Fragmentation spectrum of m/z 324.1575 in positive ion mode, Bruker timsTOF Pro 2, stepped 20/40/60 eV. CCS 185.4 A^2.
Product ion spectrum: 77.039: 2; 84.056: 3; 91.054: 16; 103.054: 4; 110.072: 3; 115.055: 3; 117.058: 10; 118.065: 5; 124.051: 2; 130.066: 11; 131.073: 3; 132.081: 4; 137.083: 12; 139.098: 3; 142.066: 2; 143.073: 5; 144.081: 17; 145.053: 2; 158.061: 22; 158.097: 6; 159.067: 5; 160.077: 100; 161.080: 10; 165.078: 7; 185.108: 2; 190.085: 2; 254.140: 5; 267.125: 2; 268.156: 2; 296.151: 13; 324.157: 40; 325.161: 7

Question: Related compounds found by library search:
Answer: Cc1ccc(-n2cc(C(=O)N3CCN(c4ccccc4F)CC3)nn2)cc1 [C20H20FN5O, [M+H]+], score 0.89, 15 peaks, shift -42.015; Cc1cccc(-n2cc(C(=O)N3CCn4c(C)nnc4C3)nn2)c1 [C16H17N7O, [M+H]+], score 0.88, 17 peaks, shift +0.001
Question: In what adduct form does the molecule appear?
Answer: [M+H]+
Question: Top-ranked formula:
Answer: C16H17N7O
Question: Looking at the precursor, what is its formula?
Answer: C16H18N7O+
Question: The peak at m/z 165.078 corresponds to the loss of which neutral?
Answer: C9H9N3
Question: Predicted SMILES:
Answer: Cc1cccc(-n2cc(C(=O)N3CCn4nc(C)nc4C3)nn2)c1
